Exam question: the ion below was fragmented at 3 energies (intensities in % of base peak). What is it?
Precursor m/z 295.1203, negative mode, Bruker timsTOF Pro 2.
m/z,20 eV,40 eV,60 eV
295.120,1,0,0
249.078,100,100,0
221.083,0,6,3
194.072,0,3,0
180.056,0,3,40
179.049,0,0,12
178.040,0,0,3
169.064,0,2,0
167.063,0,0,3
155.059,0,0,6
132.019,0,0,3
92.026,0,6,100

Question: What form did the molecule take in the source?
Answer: [M-H]-
Question: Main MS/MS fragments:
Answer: 249.078 C14H9N4O-
Question: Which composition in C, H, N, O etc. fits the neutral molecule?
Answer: C16H16N4O2
Question: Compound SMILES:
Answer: CCOC(=O)Nc1c(-c2ccc(C)cc2)nc2ncccn12
